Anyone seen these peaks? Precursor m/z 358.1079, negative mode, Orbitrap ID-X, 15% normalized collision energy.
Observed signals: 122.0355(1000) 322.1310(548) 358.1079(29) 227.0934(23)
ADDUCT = [M+Cl]-
CANDIDATE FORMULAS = C9H19ClFN9O (0.0 ppm), C10H22F4N3O2P (-0.2 ppm), C17H17N5O2 (+0.8 ppm), C9H18F5N5O2 (+1.3 ppm), C12H20F3N5S (-2.0 ppm); 18 CHNOPSFCl formulas within 5 ppm
FORMULA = C17H17N5O2
FRAGMENTS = 322.1310 C17H16N5O2-; 122.0355 C5H4N3O-
NEUTRAL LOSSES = ClH (hydrogen chloride) to 322.1310
SMILES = c1ccn(Cc2ccc(NC(=O)Nc3[nH]ncc3C)cc2)c(=O)c1
